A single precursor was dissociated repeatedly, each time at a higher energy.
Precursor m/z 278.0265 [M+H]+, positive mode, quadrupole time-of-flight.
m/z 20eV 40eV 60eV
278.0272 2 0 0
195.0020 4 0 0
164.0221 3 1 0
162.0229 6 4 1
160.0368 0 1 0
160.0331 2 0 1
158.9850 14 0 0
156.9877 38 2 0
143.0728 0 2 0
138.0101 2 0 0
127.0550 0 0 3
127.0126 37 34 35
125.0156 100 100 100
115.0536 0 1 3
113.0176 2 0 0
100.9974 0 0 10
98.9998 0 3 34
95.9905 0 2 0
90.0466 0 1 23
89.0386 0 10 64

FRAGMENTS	156.9877 C7H6ClS+; 125.0156 C7H6Cl+; 90.0466 C7H6+; 89.0386 C7H5+
FORMULA	C11H8ClN5S
SMILES	Clc1ccc(CSc2ccc3nnnn3n2)cc1
